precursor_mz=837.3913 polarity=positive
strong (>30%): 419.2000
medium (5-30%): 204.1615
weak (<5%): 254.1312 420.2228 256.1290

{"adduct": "[2M+H]+", "formula": "C22H30N2O4S", "groups": "methoxy, tertiary amine, aniline nitrogen, sulfonamide, benzene ring", "smiles": "COc1cc(C)c(S(=O)(=O)Nc2cccc3c2CN(CCC(C)C)C3)cc1OC", "instrument": "Bruker timsTOF Pro 2", "collision_energy": "60 eV", "ccs": "284.7"}
